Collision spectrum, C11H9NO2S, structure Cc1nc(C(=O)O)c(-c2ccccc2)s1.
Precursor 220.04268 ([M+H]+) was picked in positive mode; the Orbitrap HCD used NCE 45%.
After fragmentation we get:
intense (30-100%) at m/z 133.01056.
moderate (5-30%) at m/z 58.99488	89.03846	151.02118	161.00546	174.03731 [C10H8NS+]	202.03220 [C11H8NOS+]	220.04275 [C11H10NO2S+].
faint (0-5%) at m/z 147.02623.
